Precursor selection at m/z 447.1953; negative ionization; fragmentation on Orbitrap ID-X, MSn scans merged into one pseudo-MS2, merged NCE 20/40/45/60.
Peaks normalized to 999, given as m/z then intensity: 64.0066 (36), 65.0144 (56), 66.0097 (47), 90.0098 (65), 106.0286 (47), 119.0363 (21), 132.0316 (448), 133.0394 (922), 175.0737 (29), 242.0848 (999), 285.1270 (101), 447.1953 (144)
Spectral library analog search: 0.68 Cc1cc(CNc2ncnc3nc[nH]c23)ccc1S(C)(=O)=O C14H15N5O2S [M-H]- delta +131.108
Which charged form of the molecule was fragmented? [M-H]-
Candidate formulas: C13H30F2N8O5S (-0.5 ppm), C24H25FN6O2 (+0.6 ppm), C18H31Cl2FN8 (-1.6 ppm), C18H36Cl2F2N4S (+4.5 ppm); 90 CHNOPSFCl formulas within 5 ppm
Deduce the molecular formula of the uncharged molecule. C24H25FN6O2
Precursor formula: C24H24FN6O2-
Top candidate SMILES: CC(C)Oc1ccc(C(=O)NCCn2ncc3c(NCc4ccc(F)cc4)ncnc32)cc1
